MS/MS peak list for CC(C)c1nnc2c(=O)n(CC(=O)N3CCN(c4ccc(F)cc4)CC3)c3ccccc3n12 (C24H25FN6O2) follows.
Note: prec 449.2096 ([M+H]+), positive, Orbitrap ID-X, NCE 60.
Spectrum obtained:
{"x": [144.0554,150.0710,172.0503,213.1149,241.1082],
 "rel": [32,4,64,5,100]}
